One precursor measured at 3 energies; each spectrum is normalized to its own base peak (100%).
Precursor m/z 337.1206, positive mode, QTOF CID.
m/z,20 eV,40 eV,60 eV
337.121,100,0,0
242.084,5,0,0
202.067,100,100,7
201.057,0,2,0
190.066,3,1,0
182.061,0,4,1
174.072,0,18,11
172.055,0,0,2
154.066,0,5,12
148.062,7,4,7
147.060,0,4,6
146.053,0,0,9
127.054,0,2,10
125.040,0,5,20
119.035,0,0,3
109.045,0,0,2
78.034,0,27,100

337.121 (C17H14FN6O+) dominates at low energy and 78.034 (C5H4N+) at high energy.
adduct	[M+H]+
formula	C17H13FN6O
smiles	c1(F)cc(CNc2ncnc3nc[nH]c23)ccc1Oc1cccnc1
